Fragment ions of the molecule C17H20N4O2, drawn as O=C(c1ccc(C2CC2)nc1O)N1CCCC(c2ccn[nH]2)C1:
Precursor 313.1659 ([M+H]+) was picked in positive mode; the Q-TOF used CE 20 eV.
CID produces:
strong (>30%): 152.119 162.055 313.167
medium (5-30%): 182.129
weak (<5%): 136.076 178.098 235.125 295.157
